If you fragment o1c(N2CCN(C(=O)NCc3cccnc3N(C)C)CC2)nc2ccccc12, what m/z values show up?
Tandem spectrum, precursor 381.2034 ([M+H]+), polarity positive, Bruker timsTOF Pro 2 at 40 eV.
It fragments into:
Peak m/z: 92.050; 123.092; 135.092; 178.099; 204.114; 230.094
int: 8; 23; 100; 37; 10; 22
Ion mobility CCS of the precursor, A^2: 183.6
